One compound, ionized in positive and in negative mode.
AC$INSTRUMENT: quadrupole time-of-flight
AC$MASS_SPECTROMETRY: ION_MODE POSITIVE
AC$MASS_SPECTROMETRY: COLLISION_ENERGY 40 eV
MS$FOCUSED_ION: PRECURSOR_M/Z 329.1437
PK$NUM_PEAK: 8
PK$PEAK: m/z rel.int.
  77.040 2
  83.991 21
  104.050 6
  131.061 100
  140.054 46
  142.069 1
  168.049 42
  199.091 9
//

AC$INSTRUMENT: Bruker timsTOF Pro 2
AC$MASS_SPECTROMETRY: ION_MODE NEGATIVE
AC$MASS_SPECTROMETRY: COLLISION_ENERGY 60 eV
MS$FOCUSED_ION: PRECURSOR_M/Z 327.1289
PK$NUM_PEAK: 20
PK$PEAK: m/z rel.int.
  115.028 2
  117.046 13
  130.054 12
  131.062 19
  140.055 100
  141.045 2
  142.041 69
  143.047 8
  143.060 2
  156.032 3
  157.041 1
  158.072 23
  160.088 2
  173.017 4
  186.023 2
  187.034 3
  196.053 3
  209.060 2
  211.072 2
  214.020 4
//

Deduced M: 328.1364 from 329.1437 as [M+H]+; 328.1362 from 327.1289 as [M-H]-.
{"formula": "C17H20N4OS", "fragments": "from the [M+H]+ precursor, 199.091 C9H15N2OS+, 168.049 C8H10NOS+, 140.054 C7H10NS+, 131.061 C8H7N2+, 83.991 C3H2NS+", "smiles": "c1cccc2[nH]c(CN(C)C(=O)c3cnc(C(C)(C)C)s3)nc12"}
